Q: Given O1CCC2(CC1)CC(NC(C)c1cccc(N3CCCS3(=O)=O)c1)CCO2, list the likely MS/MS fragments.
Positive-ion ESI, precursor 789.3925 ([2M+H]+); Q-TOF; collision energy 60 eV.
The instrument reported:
74.0599   5 = C3H8NO+; 85.0666   3 = C5H9O+; 172.1333   10 = C9H18NO2+; 224.0742   100 = C11H14NO2S+; 297.1268   27 = C14H21N2O3S+;
395.2001   13 = C20H31N2O4S+
Ion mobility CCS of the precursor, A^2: 272.3
